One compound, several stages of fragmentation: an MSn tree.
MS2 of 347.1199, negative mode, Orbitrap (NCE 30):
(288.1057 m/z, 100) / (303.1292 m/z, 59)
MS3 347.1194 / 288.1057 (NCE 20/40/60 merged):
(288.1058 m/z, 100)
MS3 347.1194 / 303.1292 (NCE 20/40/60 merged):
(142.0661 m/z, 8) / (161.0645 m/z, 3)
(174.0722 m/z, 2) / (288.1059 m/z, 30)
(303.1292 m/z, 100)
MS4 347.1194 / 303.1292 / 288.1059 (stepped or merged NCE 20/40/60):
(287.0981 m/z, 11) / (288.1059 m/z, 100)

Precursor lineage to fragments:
C21H16FN2O2-, minus C2H3O2 gives C19H13FN2-
C21H16FN2O2-, minus CO2 gives C20H16FN2-, minus CH3 gives C19H13FN2-
1. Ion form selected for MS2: [M-H]-
2. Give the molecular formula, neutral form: C21H17FN2O2
3. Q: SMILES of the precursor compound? Cc1c(Cc2ccc3ccccc3n2)c2cc(F)ccc2n1CC(=O)O
